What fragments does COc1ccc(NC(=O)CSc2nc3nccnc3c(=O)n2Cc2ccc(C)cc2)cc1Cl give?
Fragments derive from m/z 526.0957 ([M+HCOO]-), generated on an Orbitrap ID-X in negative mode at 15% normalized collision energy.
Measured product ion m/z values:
over 30%: 267.089 406.109 480.092 | 5 to 30%: 283.066 297.081
